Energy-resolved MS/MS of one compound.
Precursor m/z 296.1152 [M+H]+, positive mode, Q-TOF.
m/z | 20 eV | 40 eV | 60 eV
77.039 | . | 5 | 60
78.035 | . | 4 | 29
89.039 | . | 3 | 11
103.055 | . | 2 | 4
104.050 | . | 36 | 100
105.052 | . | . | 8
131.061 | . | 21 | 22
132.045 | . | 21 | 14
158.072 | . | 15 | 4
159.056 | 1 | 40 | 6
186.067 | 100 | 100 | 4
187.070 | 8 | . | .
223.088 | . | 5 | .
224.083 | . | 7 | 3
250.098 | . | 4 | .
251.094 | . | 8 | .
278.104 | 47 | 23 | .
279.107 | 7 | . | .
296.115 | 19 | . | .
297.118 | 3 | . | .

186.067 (C10H8N3O+) rules the low-energy spectrum, and 104.050 (C7H6N+) rules the high-energy one.
Question: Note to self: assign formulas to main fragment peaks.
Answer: 278.104 C15H12N5O+; 186.067 C10H8N3O+; 158.072 C9H8N3+; 132.045 C8H6NO+; 104.050 C7H6N+; 89.039 C7H5+; 78.035 C5H4N+; 77.039 C6H5+
Question: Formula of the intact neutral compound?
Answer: C15H13N5O2
Question: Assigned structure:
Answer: Cc1cc(C(=O)Nc2cnccc2O)ccc1-n1cncn1
